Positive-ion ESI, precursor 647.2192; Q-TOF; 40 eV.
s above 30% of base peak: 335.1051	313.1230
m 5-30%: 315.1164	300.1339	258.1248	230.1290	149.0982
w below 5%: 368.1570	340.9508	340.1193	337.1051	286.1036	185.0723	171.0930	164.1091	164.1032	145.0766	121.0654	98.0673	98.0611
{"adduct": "[2M+Na]+", "formula": "C14H20N2O4S", "smiles": "CCS(=O)(=O)NCC(=O)N1CC(C)Oc2cc(C)ccc21"}
